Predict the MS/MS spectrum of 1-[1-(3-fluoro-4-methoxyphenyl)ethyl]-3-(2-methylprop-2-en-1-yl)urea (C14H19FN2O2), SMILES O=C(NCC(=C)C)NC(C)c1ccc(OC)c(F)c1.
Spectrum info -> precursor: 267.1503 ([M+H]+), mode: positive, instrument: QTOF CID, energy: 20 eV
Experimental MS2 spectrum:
72.081:9 "C4H10N+"; 115.087:41 "C5H11N2O+"; 153.072:100 "C9H10FO+"; 267.152:4 "C14H20FN2O2+"
